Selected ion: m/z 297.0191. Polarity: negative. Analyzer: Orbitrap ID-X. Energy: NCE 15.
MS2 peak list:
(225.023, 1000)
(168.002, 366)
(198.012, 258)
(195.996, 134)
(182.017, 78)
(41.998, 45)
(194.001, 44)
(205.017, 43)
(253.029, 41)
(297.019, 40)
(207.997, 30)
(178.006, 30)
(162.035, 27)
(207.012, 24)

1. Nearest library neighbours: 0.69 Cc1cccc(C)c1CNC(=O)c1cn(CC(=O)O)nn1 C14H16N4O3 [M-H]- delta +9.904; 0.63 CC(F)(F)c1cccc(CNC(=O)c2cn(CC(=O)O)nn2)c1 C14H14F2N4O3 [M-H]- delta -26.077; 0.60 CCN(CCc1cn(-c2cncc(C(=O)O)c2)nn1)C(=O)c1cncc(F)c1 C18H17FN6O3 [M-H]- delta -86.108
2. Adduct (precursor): [M-H]-
3. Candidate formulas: C17H8F2OS (-0.1 ppm), C9H10ClF3N4S (-1.0 ppm), C7H13ClF2O8 (-1.1 ppm), C11H8ClFN4O3 (-1.7 ppm), C14H7ClN4O2 (+2.1 ppm); 41 CHNOPSFCl formulas within 5 ppm
4. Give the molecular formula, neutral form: C11H8ClFN4O3
5. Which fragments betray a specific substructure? 41.998 = cyanate
6. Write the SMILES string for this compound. O=C(O)Cn1cc(C(=O)Nc2ccc(Cl)c(F)c2)nn1
